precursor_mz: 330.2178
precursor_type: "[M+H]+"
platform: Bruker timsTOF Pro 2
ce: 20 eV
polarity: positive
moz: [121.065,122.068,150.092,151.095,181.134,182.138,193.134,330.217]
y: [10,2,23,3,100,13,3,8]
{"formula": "C19H27N3O2", "smiles": "CCn1cc(C2OCCCC2CNCc2cccc(CO)c2)cn1"}
